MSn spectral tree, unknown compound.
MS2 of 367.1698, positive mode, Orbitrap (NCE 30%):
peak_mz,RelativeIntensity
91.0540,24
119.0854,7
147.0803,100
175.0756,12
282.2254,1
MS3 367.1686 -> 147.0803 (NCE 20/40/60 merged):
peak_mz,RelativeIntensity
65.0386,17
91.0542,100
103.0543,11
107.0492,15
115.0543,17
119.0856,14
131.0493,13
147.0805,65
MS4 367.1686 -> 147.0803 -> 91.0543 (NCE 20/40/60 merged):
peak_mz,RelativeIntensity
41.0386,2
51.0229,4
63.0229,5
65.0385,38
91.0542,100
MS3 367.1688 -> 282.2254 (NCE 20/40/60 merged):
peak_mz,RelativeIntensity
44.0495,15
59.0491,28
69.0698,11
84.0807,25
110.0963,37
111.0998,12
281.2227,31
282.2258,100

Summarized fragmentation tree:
C18H27N2O4S+ -(C8H16N2O3S)-> C10H11O+ -(C3H4O)-> C7H7+
ADDUCT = [M+H]+
FORMULA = C18H26N2O4S
SMILES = CCS(=O)(=O)N1CCC(NC(=O)C2(c3ccccc3OC)CC2)CC1
